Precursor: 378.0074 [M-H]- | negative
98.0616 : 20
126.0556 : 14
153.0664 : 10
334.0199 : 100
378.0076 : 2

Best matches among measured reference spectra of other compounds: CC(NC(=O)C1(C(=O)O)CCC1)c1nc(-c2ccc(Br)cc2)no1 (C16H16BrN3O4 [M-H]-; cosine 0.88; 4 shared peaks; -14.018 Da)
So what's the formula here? C15H14BrN3O4
Structure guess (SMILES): N(Cc1nc(-c2cccc(Br)c2)no1)C(=O)C1(C(=O)O)CCC1
MS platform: Bruker timsTOF Pro 2
CE: 20 eV
Collision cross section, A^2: 188.8
